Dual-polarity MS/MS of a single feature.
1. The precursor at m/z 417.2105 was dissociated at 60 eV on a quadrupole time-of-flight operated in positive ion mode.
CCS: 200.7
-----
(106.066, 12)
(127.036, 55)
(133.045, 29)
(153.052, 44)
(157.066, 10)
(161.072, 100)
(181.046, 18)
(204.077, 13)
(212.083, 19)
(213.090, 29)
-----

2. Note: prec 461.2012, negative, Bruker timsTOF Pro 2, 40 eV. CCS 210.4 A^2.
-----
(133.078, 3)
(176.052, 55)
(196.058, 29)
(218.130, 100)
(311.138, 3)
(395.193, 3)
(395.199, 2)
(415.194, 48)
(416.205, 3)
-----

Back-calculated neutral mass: 416.2032 from 417.2105 as [M+H]+, 416.2030 from 461.2012 as [M+HCOO]-.
- What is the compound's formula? C22H26F2N4O2
- Which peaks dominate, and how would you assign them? from the [M+H]+ precursor, 204.077 C10H10N3O2+, 181.046 C10H7F2O+, 153.052 C9H7F2+, 127.036 C7H5F2+
- Connectivity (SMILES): CC(C)NC(=O)c1cnn2c1CC(CNC(=O)C1CC1c1c(F)cccc1F)CC2
